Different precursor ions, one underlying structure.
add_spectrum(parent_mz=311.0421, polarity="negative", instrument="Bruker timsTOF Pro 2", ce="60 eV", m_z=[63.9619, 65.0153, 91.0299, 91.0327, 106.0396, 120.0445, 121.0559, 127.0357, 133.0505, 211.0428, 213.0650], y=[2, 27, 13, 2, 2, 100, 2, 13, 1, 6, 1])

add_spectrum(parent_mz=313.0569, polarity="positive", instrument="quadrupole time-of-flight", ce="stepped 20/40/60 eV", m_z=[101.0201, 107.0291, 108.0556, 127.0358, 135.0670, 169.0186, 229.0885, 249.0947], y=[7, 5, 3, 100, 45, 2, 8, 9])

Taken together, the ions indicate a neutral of 312.0494 from 311.0421 as [M-H]-, 312.0496 from 313.0569 as [M+H]+.
formula	C12H10F2N4O2S
fragments	from the [M-H]- precursor, 127.0357 C7H5F2-; 91.0299 C5H3N2-
smiles	Cc1n[nH]c(NS(=O)(=O)Cc2ccc(F)cc2F)c1C#N
